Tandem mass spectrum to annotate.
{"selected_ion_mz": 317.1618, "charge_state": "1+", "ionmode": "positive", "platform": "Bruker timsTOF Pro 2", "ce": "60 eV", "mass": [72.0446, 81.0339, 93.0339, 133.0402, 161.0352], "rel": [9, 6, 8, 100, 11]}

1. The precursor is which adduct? [M+H]+
2. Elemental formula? C16H20N4O3
3. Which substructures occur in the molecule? phenol, urea, benzene ring, piperidine
4. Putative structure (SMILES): CN(C)C(=O)N1CCC(c2nc(-c3ccc(O)cc3)no2)CC1
